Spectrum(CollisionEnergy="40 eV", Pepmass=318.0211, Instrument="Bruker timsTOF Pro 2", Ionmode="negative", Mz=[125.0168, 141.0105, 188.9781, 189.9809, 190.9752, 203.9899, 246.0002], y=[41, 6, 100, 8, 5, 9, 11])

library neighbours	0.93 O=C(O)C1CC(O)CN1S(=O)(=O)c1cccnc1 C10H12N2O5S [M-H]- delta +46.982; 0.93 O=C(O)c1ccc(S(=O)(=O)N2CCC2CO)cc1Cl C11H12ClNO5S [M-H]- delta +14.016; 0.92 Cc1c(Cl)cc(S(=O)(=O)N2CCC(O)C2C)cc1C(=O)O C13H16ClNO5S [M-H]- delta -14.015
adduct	[M-H]-
formula	C12H14ClNO5S
fragments	246.0002 C9H9ClNO3S-; 203.9899 C7H7ClNO2S-; 188.9781 C7H6ClO2S-; 141.0105 C7H6ClO-; 125.0168 C7H6Cl-
smiles	Cc1c(Cl)cc(S(=O)(=O)N2CCC2CO)cc1C(=O)O
